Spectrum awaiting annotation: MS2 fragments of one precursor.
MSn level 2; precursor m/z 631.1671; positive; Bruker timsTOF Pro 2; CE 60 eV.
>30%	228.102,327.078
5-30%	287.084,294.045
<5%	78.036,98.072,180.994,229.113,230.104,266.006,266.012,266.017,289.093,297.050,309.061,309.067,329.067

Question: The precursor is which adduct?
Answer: [2M+Na]+
Question: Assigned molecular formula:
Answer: C15H16N2O3S
Question: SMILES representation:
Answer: COCc1ncsc1C(=O)N1CCCc2cccc(O)c21
